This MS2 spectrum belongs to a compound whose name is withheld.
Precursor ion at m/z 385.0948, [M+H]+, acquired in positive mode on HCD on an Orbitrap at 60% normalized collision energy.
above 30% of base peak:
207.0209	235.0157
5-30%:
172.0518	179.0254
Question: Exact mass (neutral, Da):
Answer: 384.0877
Question: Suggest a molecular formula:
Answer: C20H17ClN2O4
Question: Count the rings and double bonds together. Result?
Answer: 13
Question: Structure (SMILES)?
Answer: COc1cc(Cl)cc2c1OC=CC(C(=O)Nc1ccc(NC(C)=O)cc1)=C2
